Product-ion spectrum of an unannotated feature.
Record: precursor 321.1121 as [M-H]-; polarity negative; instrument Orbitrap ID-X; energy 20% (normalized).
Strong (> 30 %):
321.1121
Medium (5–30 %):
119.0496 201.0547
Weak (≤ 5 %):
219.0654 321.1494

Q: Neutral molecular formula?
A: C20H18O4
Q: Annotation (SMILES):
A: CC1(C)C=Cc2c(ccc(C(=O)C=Cc3ccc(O)cc3)c2O)O1
Q: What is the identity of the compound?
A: Isobavachromene
